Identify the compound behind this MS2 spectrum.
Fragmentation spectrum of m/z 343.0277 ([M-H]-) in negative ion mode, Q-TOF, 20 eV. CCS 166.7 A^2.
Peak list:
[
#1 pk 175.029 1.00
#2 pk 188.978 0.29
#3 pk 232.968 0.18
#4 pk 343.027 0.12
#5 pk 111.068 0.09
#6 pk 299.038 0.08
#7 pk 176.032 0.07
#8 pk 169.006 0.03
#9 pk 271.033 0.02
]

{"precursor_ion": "C12H12ClN4O4S-", "neutral_losses": "CO2 (carbon dioxide) to 299.038", "formula": "C12H13ClN4O4S", "rdbe": "8", "smiles": "Cc1c(C(=O)O)cc(Cl)cc1S(=O)(=O)Nc1nnn(C)c1C"}
